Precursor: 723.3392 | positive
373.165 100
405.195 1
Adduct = [2M+Na]+
Formula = C20H22N4O2
Instrument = Bruker timsTOF Pro 2
Collision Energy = 20 eV
Ccs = 263.1
